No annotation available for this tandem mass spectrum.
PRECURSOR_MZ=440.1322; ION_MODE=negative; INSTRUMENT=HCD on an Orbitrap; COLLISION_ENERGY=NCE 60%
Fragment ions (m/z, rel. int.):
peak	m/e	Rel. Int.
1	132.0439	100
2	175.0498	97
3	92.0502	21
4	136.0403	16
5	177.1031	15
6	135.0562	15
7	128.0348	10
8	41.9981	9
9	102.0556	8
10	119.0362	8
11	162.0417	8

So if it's [M-H]-, the molecule itself is 440.1322 + 1.0073 = 441.1395 Da.
Of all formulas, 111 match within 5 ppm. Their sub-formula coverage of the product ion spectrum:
C17H21F2N7O3S 0.0 ppm, 100%
C19H19N7O6 -0.5 ppm, 100%
C16H23ClF3N5O4 +0.9 ppm, 100%
C15H23F3N5O5P +1.3 ppm, 100%
Fragment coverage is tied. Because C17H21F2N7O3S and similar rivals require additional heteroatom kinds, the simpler C19H19N7O6 is chosen (-0.5 ppm; RDBE 14).
Breaking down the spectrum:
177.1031 C10H13N2O-, loss of C9H5N5O5
175.0498 C7H5N5O-, loss of C12H13N2O5
135.0562 C7H7N2O-, loss of C12H11N5O5
132.0439 C6H4N4-, loss of C13H14N3O6
92.0502 C6H6N-, loss of C13H12N6O6
Bond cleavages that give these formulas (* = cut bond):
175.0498 *Cc1cnc2[nH]c(N)nc(=O)c2n1
135.0562 *NC(=O)c1ccc(N*)cc1
92.0502 *Nc1ccc(*)cc1
Top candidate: 2-((4-((2-Amino-4-Oxo-1H-Pteridin-6-Yl)Methylamino)Benzoyl)Amino)Pentanedioic Acid, C19H19N7O6, SMILES Nc1nc(=O)c2nc(CNc3ccc(C(=O)NC(CCC(=O)O)C(=O)O)cc3)cnc2[nH]1
NP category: Alkaloids / Pseudoalkaloids
